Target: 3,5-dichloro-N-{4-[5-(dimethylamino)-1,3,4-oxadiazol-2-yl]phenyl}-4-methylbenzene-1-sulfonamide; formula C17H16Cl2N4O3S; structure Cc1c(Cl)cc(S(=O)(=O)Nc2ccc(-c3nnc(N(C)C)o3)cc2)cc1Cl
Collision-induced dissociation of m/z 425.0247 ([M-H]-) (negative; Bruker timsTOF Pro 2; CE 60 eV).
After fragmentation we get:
major, 30-100%: 117.0464, 275.0140, 338.9771. moderate, 5-30%: 116.0382, 158.9771, 203.0614, 203.0656, 222.9416. minor, 0-5%: 239.0353, 239.0413, 339.9864.
CCS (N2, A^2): 202.9
